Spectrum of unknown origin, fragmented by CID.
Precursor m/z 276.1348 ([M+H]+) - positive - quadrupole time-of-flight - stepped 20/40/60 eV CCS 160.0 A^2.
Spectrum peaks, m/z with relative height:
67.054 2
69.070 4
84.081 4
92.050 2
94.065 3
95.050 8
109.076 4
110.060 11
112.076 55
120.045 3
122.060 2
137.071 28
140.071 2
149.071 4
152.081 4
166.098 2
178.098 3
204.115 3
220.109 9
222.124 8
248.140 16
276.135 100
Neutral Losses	CO (carbon monoxide) to 248.140
Formula	C14H17N3O3
Smiles	Cc1cc(-c2noc(C3(C)CCC(=O)NC3)n2)c(C)o1
